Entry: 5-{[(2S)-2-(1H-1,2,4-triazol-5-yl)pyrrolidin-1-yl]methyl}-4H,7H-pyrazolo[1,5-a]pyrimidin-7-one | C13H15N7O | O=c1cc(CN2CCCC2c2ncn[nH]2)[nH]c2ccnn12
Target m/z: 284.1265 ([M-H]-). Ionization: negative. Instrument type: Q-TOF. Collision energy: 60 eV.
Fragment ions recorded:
peak | mz | Abundance
----- | ----- | -----
1 | 78.0342 | 0.11
2 | 90.0340 | 0.09
3 | 105.0321 | 0.16
4 | 106.0400 | 0.07
5 | 107.0609 | 0.34
6 | 108.0560 | 0.36
7 | 118.0292 | 0.54
8 | 119.0476 | 0.12
9 | 134.0352 | 0.15
10 | 147.0441 | 1.00
11 | 163.0620 | 0.34
CCS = 175.4
